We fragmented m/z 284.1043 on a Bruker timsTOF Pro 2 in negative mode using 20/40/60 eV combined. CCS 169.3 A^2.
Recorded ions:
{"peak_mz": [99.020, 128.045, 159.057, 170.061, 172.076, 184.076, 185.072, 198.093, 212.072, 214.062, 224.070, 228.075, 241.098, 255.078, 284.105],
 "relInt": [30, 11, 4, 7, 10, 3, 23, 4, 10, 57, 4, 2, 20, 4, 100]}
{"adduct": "[M-H]-", "neutral_mass": "285.1113", "fragments": "241.098 C14H13N2O2-, 212.072 C13H10NO2-, 185.072 C11H9N2O-, 172.076 C11H10NO-, 170.061 C11H8NO-, 159.057 C9H7N2O-, 128.045 C4H6N3O2-, 99.020 C3H3N2O2-", "formula": "C15H15N3O3", "groups": "amide, urea, benzene ring, furan", "smiles": "O=C1NCC(C(=O)NC(c2ccccc2)c2ccco2)N1", "name": "N-[(furan-2-yl)(phenyl)methyl]-2-oxoimidazolidine-4-carboxamide"}
